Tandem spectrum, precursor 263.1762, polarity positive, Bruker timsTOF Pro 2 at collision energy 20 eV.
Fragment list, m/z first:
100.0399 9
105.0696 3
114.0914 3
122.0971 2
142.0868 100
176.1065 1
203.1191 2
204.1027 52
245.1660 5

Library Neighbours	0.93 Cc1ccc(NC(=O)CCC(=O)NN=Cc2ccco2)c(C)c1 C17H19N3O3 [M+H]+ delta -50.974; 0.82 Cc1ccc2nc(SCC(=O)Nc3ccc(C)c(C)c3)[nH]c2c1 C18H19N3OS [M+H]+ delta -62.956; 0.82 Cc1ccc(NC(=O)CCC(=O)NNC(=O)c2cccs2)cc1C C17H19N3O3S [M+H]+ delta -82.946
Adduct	[M+H]+
Neutral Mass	262.1681
Formula	C15H22N2O2
Precursor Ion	C15H23N2O2+
Smiles	CCCNC(=O)CCC(=O)Nc1c(C)cccc1C
